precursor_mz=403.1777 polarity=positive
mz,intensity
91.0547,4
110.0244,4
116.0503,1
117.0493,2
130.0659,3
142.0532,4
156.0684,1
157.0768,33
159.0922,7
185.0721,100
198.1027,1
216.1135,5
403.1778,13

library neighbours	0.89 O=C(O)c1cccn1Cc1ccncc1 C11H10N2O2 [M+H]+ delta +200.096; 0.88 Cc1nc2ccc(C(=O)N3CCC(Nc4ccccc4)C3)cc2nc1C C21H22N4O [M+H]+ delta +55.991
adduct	[M+H]+
neutral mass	402.1692
formula	C23H22N4O3
fragments	216.1135 C12H14N3O+, 185.0721 C11H9N2O+, 159.0922 C10H11N2+, 157.0768 C10H9N2+, 142.0532 C9H6N2+, 110.0244 C5H4NO2+, 91.0547 C7H7+
smiles	Cc1nc2ccc(C(=O)N(C)C3CC(=O)N(Cc4ccccc4)C3=O)cc2nc1C
name	N-(1-benzyl-2,5-dioxopyrrolidin-3-yl)-N,2,3-trimethylquinoxaline-6-carboxamide
instrument	Bruker timsTOF Pro 2
collision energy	20/40/60 eV combined
ccs	192.8
